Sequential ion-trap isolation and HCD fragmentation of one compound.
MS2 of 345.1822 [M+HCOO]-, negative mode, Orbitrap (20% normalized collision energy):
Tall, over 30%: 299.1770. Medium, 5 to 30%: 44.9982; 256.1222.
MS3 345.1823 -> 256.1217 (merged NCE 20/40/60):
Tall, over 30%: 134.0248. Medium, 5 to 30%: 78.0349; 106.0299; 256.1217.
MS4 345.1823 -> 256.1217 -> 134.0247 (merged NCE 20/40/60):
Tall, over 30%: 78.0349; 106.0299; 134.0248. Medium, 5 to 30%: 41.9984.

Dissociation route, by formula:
C19H25N2O4- -(C4H9O2)-> C15H16N2O2- -(C8H12N)-> C7H4NO2-
Molecular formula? C18H24N2O2. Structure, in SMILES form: CC(C)Oc1ccc(NC(=O)C(C(C)C)n2cccc2)cc1.
